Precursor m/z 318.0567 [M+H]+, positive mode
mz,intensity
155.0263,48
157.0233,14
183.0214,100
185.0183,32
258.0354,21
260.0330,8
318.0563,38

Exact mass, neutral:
317.0489
Candidate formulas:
C13H16ClNO4S (+1.8 ppm), C10H17ClFNO5S (-1.8 ppm), C11H12F5NO2S (-4.6 ppm), C8H14ClF2N5O2S (-9.6 ppm); 73 CHNOPSFCl formulas within 10 ppm
Which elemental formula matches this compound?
C13H16ClNO4S
Tentative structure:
COC(=O)C(c1cccc(Cl)c1)N1CCS(=O)(=O)CC1
Instrument:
Bruker timsTOF Pro 2
CE:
20 eV
Collision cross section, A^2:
171.6
